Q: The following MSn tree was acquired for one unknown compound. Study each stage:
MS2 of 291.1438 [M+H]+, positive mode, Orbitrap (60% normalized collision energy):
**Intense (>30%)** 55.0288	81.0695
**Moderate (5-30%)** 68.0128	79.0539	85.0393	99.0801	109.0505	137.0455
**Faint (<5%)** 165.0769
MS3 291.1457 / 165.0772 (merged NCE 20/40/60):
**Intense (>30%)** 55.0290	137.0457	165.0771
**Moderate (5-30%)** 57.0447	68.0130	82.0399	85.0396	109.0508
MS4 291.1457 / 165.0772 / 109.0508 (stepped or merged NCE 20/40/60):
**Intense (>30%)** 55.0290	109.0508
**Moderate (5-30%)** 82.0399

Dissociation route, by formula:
C14H19N4O3+, minus C7H10O2 gives C7H9N4O+, minus C3H4O gives C4H5N4+
Question: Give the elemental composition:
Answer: C14H18N4O3
Question: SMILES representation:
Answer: CCOc1cnc(-c2noc(C3(O)CCCCC3)n2)cn1
